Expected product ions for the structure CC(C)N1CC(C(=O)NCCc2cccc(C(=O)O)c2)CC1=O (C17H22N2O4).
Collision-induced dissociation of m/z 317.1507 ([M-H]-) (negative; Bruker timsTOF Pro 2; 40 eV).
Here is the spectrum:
intense (over 30%): 98.023 | moderate (5 to 30%): 84.044 91.055 152.073 202.087 214.092
